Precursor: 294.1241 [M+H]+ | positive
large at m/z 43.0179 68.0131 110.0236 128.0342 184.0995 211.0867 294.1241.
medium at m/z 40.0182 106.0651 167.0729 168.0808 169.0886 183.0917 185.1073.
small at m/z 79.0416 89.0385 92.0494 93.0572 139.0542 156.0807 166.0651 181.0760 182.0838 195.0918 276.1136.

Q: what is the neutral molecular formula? C17H15N3O2. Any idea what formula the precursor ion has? C17H16N3O2+. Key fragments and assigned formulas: 211.0867 C13H11N2O+; 185.1073 C12H13N2+; 184.0995 C12H12N2+; 110.0236 C5H4NO2+; 68.0131 C3H2NO+. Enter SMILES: Cc1ocnc1C(=O)Nc1ccc(Cc2ccncc2)cc1. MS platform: Orbitrap ID-X, MSn scans merged into one pseudo-MS2. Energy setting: NCE 20/40/45/60 merged.
